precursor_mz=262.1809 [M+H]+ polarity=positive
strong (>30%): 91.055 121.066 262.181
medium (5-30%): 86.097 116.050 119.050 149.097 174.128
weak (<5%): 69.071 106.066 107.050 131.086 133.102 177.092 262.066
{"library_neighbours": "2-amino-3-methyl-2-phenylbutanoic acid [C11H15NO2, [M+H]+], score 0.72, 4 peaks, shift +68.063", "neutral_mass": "261.1729", "formula": "C16H23NO2", "precursor_ion": "C16H24NO2+", "fragments": "174.128 C12H16N+; 149.097 C10H13O+; 116.050 C8H6N+; 91.055 C7H7+; 86.097 C5H12N+", "diagnostic_ions": "91.055 = benzyl/tropylium", "groups": "carboxylic acid, secondary amine, benzene ring", "smiles": "CC(C)(C(=O)O)C(NCC1CCC1)c1ccccc1", "instrument": "Bruker timsTOF Pro 2", "collision_energy": "20 eV", "ccs": "163.2"}
